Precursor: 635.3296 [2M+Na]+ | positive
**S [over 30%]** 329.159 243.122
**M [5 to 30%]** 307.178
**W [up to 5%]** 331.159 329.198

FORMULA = C15H22N4O3
FRAGMENTS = 329.159 C15H22N4NaO3+; 243.122 C11H16N4NaO+
SMILES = O1C(=O)C(N2CCOC(CN(C)c3cccnn3)C2)CC1C
INSTRUMENT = Bruker timsTOF Pro 2
COLLISION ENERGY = 20/40/60 eV combined
CCS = 240.7
